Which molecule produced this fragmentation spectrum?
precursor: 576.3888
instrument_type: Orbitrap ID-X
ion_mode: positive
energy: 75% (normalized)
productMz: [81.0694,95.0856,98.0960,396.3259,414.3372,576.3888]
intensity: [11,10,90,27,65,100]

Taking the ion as [M+H]+, the neutral mass is 576.3888 - 1.0073 = 575.3815 Da.
Formula: C33H53NO7, -1.2 ppm, RDBE 8 (one of 61 candidates at 5 ppm).
Fragment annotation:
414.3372 C27H44NO2+, loss of an anhydrohexose (C6H10O5)
396.3259 C27H42NO+, loss of a hexose (C6H12O6)
98.0960 C6H12N+, loss of C27H42O7
95.0856 C7H11+, loss of C26H43NO7
81.0694 C6H9+, loss of C27H45NO7
Portions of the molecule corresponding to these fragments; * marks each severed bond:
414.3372 *OC1CCC2C(=O)CC3C4CCC5C(C)C6CCC(C)CN6CC5C4CC3C2(C)C1
396.3259 *C1CCC2C(=O)CC3C4CCC5C(C)C6CCC(C)CN6CC5C4CC3C2(C)C1
98.0960 *C1CCC(C)CN1*
Has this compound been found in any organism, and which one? Fritillaria pallidiflora, Fritillaria monantha, among others
Output: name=6-oxocevan-2-yl hexopyranoside; formula=C33H53NO7; smiles=CC1CCC2C(C)C3CCC4C(CC5C4CC(=O)C4CCC(OC6OC(CO)C(O)C(O)C6O)CC45C)C3CN2C1
